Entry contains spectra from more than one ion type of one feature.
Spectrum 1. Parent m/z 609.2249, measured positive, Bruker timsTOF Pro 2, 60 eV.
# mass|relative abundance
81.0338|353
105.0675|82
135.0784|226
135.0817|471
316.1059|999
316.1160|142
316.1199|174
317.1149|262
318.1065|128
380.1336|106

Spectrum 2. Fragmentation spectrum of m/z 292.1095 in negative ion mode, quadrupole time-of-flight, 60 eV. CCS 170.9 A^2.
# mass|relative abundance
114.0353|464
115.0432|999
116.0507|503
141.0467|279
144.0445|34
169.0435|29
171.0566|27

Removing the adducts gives 293.1178 from 609.2249 as [2M+Na]+, 293.1168 from 292.1095 as [M-H]-.
1. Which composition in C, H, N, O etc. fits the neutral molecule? C17H15N3O2
2. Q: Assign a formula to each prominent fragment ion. from the [2M+Na]+ precursor, 316.1059 C17H15N3NaO2+, 81.0338 C5H5O+
3. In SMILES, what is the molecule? N#CCCN(Cc1ccco1)C(=O)c1ccc2cc[nH]c2c1
